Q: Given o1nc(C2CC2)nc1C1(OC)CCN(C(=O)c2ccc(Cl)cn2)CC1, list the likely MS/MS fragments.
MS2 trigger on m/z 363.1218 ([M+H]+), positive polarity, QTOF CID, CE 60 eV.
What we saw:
76.019 (9, C5H2N+), 97.065 (4, C6H9O+), 111.995 (100, C5H3ClN+), 130.006 (4), 139.990 (7, C6H3ClNO+)
